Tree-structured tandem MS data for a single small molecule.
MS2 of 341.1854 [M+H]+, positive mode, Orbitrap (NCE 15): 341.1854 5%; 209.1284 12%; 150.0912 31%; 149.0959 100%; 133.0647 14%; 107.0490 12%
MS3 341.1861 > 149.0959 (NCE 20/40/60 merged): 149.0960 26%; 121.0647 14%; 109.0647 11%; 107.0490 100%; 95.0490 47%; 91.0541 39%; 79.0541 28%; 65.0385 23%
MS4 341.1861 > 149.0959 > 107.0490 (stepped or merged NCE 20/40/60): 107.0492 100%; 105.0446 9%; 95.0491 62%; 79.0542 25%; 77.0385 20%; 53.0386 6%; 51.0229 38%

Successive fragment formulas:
C20H25N2O3+ -(C10H12N2O2)-> C10H13O+ -(C3H6)-> C7H7O+
FORMULA	C20H24N2O3
SMILES	CC(C)Oc1ccccc1CNC(=O)NC1c2ccccc2CC1O
